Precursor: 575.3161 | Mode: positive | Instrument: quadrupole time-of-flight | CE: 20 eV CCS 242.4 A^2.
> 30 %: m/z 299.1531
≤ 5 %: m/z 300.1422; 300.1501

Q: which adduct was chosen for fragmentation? [2M+Na]+
Deduce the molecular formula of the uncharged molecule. C16H21FN2O
